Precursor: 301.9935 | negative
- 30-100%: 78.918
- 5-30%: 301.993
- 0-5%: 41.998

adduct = [M-H]-
neutral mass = 303.0007
formula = C13H10BrN3O
diagnostic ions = 78.918 = bromide
groups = amide, benzene ring, pyridine, aryl bromide
smiles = c1ccc(Br)c(C(=O)NN=Cc2ccncc2)c1
instrument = Orbitrap ID-X, MSn scans merged into one pseudo-MS2
collision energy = merged NCE 20/30/40/60
